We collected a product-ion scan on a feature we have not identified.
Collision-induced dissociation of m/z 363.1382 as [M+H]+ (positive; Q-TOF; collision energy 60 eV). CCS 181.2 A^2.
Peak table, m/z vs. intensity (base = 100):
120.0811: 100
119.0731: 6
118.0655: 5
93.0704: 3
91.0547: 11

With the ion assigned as [M+H]+, the free molecule has mass 363.1382 - 1.0073 = 362.1309.
formula_candidates=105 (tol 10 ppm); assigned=C18H22N2O4S; error=+2.5 ppm; rdbe=9
With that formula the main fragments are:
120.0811 C8H10N+, loss of C10H13NO4S
119.0731 C8H9N+, loss of C10H14NO4S
118.0655 C8H8N+, loss of C10H15NO4S
93.0704 C7H9+, loss of C11H14N2O4S
91.0547 C7H7+, loss of C11H16N2O4S
The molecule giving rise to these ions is Cc1ccc(N(CCC(=O)NCCO)S(=O)(=O)c2ccccc2)cc1 (C18H22N2O4S).
